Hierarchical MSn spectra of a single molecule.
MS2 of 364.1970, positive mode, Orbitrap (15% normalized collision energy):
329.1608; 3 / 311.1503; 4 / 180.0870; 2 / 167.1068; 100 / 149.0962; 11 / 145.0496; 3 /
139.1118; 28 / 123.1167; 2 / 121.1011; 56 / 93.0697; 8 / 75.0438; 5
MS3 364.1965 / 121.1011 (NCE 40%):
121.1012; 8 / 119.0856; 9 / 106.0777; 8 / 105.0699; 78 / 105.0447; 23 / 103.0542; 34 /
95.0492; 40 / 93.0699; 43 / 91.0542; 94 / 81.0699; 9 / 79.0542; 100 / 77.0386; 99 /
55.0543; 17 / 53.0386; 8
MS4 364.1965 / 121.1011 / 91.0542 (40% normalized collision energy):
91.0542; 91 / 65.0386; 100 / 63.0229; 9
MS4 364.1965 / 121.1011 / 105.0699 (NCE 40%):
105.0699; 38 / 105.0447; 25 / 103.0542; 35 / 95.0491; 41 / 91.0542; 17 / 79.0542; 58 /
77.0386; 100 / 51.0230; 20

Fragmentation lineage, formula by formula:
C16H30NO8+, minus C7H17NO8 gives C9H13+, minus C2H6 gives C7H7+
C16H30NO8+, minus C7H17NO8 gives C9H13+, minus CH4 gives C8H9+
Ion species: [M+NH4]+
What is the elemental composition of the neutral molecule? C16H26O8
Pathway, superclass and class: Terpenoids / Monoterpenoids / Acyclic monoterpenoids
Compound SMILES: CC(=CCO)CCC=C(C)C(=O)OC1OC(CO)C(O)C(O)C1O
What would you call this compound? [(2S,3R,4S,5S,6R)-3,4,5-trihydroxy-6-(hydroxymethyl)oxan-2-yl] (2E,6E)-8-hydroxy-2,6-dimethylocta-2,6-dienoate
Source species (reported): Radermachera sinica, Penstemon virens
